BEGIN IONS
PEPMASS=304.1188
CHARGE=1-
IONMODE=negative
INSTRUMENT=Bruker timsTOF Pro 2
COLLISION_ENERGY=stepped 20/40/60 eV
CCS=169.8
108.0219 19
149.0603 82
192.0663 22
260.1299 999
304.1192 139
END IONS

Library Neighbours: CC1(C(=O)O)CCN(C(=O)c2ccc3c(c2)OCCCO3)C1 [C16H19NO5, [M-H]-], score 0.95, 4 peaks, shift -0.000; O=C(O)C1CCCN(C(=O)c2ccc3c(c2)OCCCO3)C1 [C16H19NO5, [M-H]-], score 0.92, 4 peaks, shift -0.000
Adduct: [M-H]-
Candidate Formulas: C14H21F2NO2S (-0.1 ppm), C16H19NO5 (-0.8 ppm), C9H22ClF2N5S (+2.7 ppm), C10H21F2NO7 (-8.3 ppm), C10H17F2N7S (+8.7 ppm); 31 CHNOPSFCl formulas within 10 ppm
Formula: C16H19NO5
Fragments: 260.1299 C15H18NO3-; 149.0603 C9H9O2-
Neutral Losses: CO2 (carbon dioxide) to 260.1299
Rdbe: 8
Smiles: O=C(O)CC1CCCN1C(=O)c1ccc2c(c1)OCCCO2
